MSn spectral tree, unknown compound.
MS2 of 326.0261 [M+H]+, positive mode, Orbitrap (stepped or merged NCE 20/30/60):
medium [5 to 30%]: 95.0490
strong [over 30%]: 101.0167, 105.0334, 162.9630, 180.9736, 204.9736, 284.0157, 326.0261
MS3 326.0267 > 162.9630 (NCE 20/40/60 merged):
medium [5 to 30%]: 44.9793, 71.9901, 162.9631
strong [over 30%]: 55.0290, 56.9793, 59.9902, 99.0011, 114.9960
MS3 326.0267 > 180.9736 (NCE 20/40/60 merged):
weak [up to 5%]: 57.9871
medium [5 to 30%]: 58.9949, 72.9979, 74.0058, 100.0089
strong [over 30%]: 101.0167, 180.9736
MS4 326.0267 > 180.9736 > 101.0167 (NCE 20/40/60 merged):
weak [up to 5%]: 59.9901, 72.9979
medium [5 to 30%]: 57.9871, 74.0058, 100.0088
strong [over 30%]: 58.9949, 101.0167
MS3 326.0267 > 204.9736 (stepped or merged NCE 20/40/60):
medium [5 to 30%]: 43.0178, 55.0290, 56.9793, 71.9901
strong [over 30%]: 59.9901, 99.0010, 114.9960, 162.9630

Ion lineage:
C12H12N3O4S2+ -(C9H9NO2)-> C3H3N2O2S2+
C12H12N3O4S2+ -(C7H7NO)-> C5H5N2O3S2+
1. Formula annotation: C12H11N3O4S2
2. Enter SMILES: CC(=O)Nc1ncc(S(=O)(=O)NC(=O)c2ccccc2)s1
